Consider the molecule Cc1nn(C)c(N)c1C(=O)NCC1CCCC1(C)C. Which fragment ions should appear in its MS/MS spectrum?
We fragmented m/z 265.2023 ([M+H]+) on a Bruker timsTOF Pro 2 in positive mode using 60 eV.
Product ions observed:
-----
138.0669   100
122.0586   43
137.0824   32
123.0426   26
97.0637   23
81.0450   21
112.0876   18
93.0449   18
71.0608   18
111.0556   17
68.0131   14
79.0292   13
-----
Ion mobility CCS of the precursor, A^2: 172.2
